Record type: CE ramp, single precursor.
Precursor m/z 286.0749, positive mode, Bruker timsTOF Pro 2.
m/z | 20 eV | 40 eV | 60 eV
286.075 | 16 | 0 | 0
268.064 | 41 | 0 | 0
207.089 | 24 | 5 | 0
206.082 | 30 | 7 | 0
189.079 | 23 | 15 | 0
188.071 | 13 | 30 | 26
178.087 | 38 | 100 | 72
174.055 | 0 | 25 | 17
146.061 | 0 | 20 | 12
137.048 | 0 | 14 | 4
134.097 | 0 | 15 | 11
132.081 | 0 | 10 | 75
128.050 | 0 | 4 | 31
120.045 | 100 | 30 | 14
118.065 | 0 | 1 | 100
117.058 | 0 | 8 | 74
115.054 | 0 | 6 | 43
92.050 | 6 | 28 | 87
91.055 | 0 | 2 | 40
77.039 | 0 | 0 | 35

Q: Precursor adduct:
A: [M+H]+
Q: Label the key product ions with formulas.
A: 268.064 C12H14NO4S+, 207.089 C11H13NO3+, 206.082 C11H12NO3+, 189.079 C11H11NO2+, 188.071 C11H10NO2+, 178.087 C10H12NO2+, 174.055 C10H8NO2+, 146.061 C9H8NO+
Q: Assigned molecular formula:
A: C12H15NO5S
Q: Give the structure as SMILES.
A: c1(C(=O)O)cccc(NC(=O)C(C)(C)S(C)(=O)=O)c1
